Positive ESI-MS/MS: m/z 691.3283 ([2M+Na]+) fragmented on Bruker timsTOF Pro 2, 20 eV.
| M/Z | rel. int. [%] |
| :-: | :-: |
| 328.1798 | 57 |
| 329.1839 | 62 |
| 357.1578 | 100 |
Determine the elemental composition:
C18H23FN2O3
Elemental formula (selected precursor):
C36H46F2N4NaO6+
